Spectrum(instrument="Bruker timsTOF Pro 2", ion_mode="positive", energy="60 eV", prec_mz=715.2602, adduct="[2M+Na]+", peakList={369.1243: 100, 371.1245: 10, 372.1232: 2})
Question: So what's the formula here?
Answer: C18H22N2O3S
Question: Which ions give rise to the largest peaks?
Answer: 369.1243 C18H22N2NaO3S+
Question: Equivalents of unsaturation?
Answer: 9
